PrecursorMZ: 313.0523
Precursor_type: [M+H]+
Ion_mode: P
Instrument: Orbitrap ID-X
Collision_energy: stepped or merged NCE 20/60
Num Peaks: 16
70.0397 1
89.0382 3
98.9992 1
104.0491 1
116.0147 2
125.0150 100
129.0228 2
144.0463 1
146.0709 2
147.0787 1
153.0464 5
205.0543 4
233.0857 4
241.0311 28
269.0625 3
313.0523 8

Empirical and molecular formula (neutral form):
C12H13ClN4O2S
What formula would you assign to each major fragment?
241.0311 C9H10ClN4S+; 233.0857 C11H13N4S+; 205.0543 C9H9N4S+; 125.0150 C7H6Cl+; 89.0382 C7H5+
To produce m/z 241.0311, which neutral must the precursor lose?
C3H4O2
Structure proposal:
CCOC(=O)Nc1nc(SCc2ccc(Cl)cc2)n[nH]1
